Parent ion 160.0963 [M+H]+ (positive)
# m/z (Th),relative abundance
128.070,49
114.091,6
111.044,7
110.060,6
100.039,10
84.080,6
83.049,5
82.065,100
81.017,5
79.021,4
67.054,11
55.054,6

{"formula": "C7H13NO3", "fragments": "128.070 C6H10NO2+, 111.044 C6H7O2+, 100.039 C4H6NO2+, 82.065 C5H8N+, 67.054 C5H7+", "smiles": "C1CCC1(OC)C(N)C(=O)O", "instrument": "Orbitrap ID-X", "collision_energy": "NCE 20%"}
